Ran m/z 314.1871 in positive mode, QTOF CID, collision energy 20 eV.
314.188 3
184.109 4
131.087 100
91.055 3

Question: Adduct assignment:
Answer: [M+H]+
Question: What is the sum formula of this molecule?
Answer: C18H23N3O2
Question: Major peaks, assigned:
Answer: 184.109 C8H14N3O2+; 131.087 C10H11+; 91.055 C7H7+
Question: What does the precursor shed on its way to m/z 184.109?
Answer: C10H10
Question: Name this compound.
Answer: 2-(5-ethyl-1,3,4-oxadiazol-2-yl)-4-(2-methyl-3-phenylprop-2-en-1-yl)morpholine
Question: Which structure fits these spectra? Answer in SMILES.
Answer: CCc1nnc(C2CN(CC(C)=Cc3ccccc3)CCO2)o1
